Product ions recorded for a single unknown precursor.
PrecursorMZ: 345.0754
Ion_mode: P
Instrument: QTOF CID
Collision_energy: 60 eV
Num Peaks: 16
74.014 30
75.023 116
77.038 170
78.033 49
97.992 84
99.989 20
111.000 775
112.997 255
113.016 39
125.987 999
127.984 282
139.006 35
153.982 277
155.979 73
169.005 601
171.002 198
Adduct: [M+H]+
Formula: C16H13ClN4O3
Smiles: COc1ccc(Cl)cc1C(=O)NCc1nc(-c2ccccn2)no1
